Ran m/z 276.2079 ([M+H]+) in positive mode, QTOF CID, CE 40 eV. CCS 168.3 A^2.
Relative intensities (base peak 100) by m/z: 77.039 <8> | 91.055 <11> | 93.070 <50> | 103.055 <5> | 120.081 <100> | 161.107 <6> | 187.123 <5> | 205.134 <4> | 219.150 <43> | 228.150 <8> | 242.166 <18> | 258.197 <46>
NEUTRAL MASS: 275.1998
PRECURSOR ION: C16H26N3O+
FRAGMENTS: 258.197 C16H24N3+, 242.166 C15H20N3+, 228.150 C14H18N3+, 219.150 C13H19N2O+, 161.107 C10H13N2+, 120.081 C8H10N+, 93.070 C7H9+, 91.055 C7H7+
NEUTRAL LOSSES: H2O (water) to 258.197
FORMULA: C16H25N3O
RDBE: 6
GROUPS: amide, tertiary amine, pyridine, piperazine
SMILES: CC(C)c1cccc(C(=O)N2CC(C)N(C)C(C)C2)n1
